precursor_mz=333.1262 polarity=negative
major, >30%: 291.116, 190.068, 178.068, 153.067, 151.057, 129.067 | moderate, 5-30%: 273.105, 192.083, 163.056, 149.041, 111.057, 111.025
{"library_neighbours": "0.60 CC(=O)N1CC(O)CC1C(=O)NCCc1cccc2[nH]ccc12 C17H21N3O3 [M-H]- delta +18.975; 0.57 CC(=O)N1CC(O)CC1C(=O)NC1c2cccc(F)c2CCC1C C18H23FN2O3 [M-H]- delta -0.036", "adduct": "[M-H]-", "formula": "C17H19FN2O4", "fragments": "291.116 C15H16FN2O3-, 190.068 C11H9FNO-, 178.068 C10H9FNO-, 153.067 C7H9N2O2-, 151.057 C9H8FO-, 149.041 C9H6FO-, 129.067 C5H9N2O2-, 111.057 C5H7N2O-", "smiles": "CC(=O)N1CC(O)CC1C(=O)NCc1oc2ccc(F)cc2c1C", "instrument": "Bruker timsTOF Pro 2", "collision_energy": "40 eV", "ccs": "179.6"}
